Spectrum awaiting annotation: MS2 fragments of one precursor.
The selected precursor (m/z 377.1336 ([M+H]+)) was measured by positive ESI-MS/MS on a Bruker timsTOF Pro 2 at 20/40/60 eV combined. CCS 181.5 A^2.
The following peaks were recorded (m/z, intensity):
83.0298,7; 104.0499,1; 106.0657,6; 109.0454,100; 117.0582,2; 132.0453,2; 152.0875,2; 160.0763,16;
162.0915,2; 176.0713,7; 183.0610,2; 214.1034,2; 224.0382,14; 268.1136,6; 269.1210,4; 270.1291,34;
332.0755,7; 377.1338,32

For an [M+H]+ ion, the uncharged species has mass 377.1336 - 1.0073 = 376.1263 Da.
Accurate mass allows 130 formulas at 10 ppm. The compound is C19H21FN2O3S (+1.7 ppm, 10 rings plus double bonds).
Major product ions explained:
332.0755 C17H15FNO3S+, loss of dimethylamine or ethylamine (C2H7N)
224.0382 C10H10NO3S+, loss of C9H12FN
109.0454 C7H6F+, loss of C12H16N2O3S; fluorobenzyl
Substructure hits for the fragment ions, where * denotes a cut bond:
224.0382 *S(=O)(=O)c1ccc(N2CCCC2=O)cc1
109.0454 *Cc1cccc(F)c1
The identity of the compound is CCN(Cc1cccc(F)c1)S(=O)(=O)c1ccc(N2CCCC2=O)cc1, formula C19H21FN2O3S.
